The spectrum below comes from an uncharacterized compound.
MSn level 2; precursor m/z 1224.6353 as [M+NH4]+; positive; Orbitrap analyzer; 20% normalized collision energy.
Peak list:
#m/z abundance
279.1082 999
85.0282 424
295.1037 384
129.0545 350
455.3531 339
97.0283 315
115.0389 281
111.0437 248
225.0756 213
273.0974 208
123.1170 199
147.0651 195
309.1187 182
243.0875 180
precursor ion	C58H98NO26+
formula	C58H94O26
smiles	CC(C)=CC1CC(C)(O)C2C3CCC4C5(C)CCC(OC6OCC(O)C(OC7OC(COC8OC(CO)C(O)C(O)C8O)C(O)C(O)C7OC7OCC(O)C(O)C7O)C6OC6OC(C)C(O)C(O)C6O)C(C)(C)C5CCC4(C)C34COC2(C4)O1
name	Jujuboside A
